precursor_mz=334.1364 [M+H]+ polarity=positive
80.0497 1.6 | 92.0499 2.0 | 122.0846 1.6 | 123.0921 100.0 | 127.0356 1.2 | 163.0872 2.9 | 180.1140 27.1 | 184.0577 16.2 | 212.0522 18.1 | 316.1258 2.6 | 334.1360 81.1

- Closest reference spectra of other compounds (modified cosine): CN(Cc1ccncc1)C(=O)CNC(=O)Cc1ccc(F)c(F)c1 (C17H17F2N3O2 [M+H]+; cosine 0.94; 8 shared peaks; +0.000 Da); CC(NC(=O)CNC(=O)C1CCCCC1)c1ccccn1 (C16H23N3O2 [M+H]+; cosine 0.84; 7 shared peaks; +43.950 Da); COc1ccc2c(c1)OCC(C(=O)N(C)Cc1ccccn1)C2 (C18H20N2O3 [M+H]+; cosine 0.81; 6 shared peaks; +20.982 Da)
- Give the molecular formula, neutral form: C17H17F2N3O2
- Write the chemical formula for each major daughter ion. 212.0522 C10H8F2NO2+; 184.0577 C9H8F2NO+; 123.0921 C7H11N2+
- Which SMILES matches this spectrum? CN(Cc1ccncc1)C(=O)CNC(=O)Cc1c(F)cccc1F
- Compound: 2-(2,6-difluorophenyl)-N-({methyl[(pyridin-4-yl)methyl]carbamoyl}methyl)acetamide
- Which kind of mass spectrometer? Bruker timsTOF Pro 2
- Which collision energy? 20 eV
- Collision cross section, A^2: 170.2
